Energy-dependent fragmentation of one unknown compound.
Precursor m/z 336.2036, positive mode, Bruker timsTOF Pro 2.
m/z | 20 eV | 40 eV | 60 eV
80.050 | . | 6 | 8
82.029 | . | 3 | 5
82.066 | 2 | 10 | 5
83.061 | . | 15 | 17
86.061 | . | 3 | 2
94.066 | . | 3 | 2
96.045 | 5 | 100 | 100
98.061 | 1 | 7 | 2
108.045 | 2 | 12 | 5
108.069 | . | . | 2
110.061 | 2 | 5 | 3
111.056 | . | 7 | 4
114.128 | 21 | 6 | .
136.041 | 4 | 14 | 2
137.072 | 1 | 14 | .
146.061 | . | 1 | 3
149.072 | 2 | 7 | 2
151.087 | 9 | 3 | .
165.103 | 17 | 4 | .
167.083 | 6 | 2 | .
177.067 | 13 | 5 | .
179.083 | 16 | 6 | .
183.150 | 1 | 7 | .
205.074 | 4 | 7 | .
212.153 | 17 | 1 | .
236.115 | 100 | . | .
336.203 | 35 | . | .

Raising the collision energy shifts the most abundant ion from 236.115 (C10H14N5O2+) to 96.045 (C5H6NO+).
Adduct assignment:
[M+H]+
Which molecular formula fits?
C16H25N5O3
Suggested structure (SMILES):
Cc1cc(Cn2nnc(C(=O)N(C)C(CO)CC(C)C)c2C)on1
